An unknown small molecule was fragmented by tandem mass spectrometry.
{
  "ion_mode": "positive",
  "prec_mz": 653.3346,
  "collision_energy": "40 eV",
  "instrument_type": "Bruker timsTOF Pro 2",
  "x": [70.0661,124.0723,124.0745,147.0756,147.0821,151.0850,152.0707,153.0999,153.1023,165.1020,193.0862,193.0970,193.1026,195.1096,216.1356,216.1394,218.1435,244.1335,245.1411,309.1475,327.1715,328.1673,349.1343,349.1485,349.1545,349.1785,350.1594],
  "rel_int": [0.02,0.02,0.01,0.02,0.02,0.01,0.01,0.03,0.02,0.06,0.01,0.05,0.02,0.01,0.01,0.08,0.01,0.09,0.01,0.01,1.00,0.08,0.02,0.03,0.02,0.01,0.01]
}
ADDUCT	[2M+H]+
NEUTRAL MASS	326.1630
PRECURSOR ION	C38H45N4O6+
FRAGMENTS	327.1715 C19H23N2O3+; 244.1335 C15H18NO2+; 216.1394 C14H18NO+; 193.0970 C10H13N2O2+; 165.1020 C9H13N2O+
FORMULA	C19H22N2O3
RDBE	10
GROUPS	amide, benzene ring, pyrrolidine
SMILES	Cc1cc(C2CCCN2C(=O)COc2ccc3c(c2)CCC3)no1
NAME	2-(2,3-dihydro-1H-inden-5-yloxy)-1-[2-(5-methyl-1,2-oxazol-3-yl)pyrrolidin-1-yl]ethan-1-one
